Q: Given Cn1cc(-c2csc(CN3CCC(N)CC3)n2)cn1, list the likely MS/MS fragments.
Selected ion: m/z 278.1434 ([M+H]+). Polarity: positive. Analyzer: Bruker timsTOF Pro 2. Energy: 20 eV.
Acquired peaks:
w up to 5%: 96.0804,138.0227,149.0258. m 5 to 30%: 70.0661,166.0436. s over 30%: 113.1082,178.0433,261.1178,278.1442.
CCS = 168.4
